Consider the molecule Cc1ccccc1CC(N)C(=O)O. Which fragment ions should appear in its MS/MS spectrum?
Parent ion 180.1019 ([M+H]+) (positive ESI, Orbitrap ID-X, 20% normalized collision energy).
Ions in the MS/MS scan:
strong (>30%): 134.0961 [C9H12N+]
medium (5-30%): 117.0695 [C9H9+] 121.0644 [C8H9O+] 145.0644 [C10H9O+] 163.0751 [C10H11O2+]
weak (<5%): 180.1017 [C10H14NO2+]
